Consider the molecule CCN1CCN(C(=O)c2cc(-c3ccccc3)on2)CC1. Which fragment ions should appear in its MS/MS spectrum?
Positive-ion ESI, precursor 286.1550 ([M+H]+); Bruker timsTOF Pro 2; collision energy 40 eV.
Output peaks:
STRONG (above 30% of base peak): [172.0400 171.0563 105.0347 215.0831 243.1137 116.0509]
MEDIUM (5-30%): [241.0982 77.0401]
CCS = 174.7
